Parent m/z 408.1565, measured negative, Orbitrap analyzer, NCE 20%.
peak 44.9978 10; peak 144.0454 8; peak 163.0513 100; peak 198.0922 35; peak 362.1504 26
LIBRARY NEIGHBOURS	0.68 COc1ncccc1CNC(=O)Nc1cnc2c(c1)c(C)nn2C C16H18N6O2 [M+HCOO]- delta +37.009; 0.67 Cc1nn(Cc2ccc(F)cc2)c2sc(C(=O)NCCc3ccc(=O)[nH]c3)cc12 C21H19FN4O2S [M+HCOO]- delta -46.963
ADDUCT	[M+HCOO]-
CANDIDATE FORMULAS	C21H21N3O3 (0.0 ppm), C13H22F5N3O3 (+0.5 ppm), C13H23ClFN7O2 (-0.8 ppm), C9H21F4N9S (+1.7 ppm); 32 CHNOPSFCl formulas within 5 ppm
FORMULA	C21H21N3O3
FRAGMENTS	362.1504 C21H20N3O3-; 198.0922 C13H12NO-; 163.0513 C8H7N2O2-; 144.0454 C9H6NO-
NEUTRAL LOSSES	CH2O2 (formic acid from the adduct) to 362.1504
NP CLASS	Alkaloids > Anthranilic acid alkaloids > Benzodiazepine alkaloids
NAME	Austamide
SMILES	CC1(C)C=CN2C(=O)C3=CCCN3C(=O)C2CC12Nc1ccccc1C2=O
MAIN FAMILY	Trichocomaceae
